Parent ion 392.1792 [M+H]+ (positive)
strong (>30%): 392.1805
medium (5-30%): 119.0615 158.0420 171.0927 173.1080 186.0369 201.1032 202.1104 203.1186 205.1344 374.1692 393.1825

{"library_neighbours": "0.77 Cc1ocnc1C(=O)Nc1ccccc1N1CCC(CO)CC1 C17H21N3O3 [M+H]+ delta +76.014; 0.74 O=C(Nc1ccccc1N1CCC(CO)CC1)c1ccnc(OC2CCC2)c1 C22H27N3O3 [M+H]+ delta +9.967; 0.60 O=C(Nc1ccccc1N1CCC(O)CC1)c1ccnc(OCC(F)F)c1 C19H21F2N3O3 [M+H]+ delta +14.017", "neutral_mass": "391.1707", "formula": "C20H23F2N3O3", "fragments": "374.1692 C20H22F2N3O2+, 202.1104 C12H14N2O+, 186.0369 C8H6F2NO2+, 158.0420 C7H6F2NO+", "groups": "amide; alcohol; aniline nitrogen; benzene ring; pyridine; piperidine", "smiles": "O=C(Nc1ccccc1N1CCC(CO)CC1)c1ccnc(OCC(F)F)c1", "name": "2-(2,2-difluoroethoxy)-N-{2-[4-(hydroxymethyl)piperidin-1-yl]phenyl}pyridine-4-carboxamide", "instrument": "Bruker timsTOF Pro 2", "collision_energy": "stepped 20/40/60 eV", "ccs": "197.3"}
